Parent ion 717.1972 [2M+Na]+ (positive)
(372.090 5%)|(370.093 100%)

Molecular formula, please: C17H18ClN3O3. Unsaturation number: 10. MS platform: Bruker timsTOF Pro 2. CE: 40 eV. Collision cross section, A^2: 246.4.
